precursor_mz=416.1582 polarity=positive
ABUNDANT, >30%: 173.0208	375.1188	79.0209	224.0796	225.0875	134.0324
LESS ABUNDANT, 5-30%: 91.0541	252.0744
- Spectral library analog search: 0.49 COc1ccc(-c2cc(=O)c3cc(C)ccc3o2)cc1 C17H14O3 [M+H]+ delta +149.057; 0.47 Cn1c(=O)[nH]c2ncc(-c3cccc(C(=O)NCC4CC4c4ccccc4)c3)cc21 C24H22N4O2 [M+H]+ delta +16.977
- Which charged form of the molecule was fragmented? [M+Na]+
- What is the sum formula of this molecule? C22H23N3O4
- Indicative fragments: 91.0541 = benzyl/tropylium
- Suggested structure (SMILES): C=CCOc1cc(OC)ccc1C(=O)NC(C)c1nc(Cc2ccccc2)no1
- MS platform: Orbitrap ID-X
- Energy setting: 30% (normalized)
